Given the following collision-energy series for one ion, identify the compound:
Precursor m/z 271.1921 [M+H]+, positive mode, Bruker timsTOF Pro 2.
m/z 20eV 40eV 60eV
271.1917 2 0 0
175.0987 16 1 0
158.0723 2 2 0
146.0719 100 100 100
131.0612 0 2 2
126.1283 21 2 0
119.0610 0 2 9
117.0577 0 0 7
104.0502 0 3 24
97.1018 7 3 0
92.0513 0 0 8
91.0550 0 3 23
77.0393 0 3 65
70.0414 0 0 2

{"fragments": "175.0987 C9H11N4+, 146.0719 C8H8N3+, 126.1283 C8H16N+, 91.0550 C7H7+, 77.0393 C6H5+", "formula": "C16H22N4", "smiles": "CCC(NCc1nncn1-c1ccccc1)C1CCC1"}
